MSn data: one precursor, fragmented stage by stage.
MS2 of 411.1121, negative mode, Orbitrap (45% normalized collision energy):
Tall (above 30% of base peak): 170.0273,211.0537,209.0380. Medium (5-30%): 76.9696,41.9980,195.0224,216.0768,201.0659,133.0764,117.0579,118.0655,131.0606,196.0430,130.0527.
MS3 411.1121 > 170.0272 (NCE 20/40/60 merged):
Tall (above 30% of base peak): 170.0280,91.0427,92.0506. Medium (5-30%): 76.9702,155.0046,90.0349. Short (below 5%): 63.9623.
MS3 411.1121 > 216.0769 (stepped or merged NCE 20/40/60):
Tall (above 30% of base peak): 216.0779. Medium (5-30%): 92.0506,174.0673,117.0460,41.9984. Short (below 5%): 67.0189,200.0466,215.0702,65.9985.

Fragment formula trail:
C20H19N4O4S- -(C13H11N3O2)-> C7H8NO2S-
Question: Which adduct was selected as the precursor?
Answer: [M-H]-
Question: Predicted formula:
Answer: C20H20N4O4S
Question: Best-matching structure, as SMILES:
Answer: CC(=NNC(=O)c1c(-c2ccccc2)noc1C)c1ccc(NS(C)(=O)=O)cc1
